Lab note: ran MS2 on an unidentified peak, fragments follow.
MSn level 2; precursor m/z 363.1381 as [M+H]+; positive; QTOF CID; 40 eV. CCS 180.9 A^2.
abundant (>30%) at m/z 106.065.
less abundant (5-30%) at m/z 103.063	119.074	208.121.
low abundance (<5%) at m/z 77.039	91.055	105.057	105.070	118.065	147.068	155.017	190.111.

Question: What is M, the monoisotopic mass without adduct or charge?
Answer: 362.1300
Question: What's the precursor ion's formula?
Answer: C18H23N2O4S+
Question: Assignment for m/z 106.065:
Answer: C7H8N+
Question: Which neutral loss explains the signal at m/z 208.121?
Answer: C7H7O2S
Question: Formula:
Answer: C18H22N2O4S
Question: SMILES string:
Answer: Cc1ccc(S(=O)(=O)N(CCC(=O)NCCO)c2ccccc2)cc1
Question: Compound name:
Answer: N-(2-hydroxyethyl)-3-(N-phenyl-4-methylbenzenesulfonamido)propanamide
